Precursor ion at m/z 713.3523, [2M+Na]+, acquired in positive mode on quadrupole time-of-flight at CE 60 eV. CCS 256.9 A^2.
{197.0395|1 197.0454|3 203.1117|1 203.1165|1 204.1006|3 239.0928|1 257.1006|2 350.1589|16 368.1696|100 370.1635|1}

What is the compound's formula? C17H23N5O3. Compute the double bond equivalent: 9. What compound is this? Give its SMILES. C1CCN(C(=O)CCC)C(C(=O)NCc2nc(-c3ccco3)n[nH]2)C1.
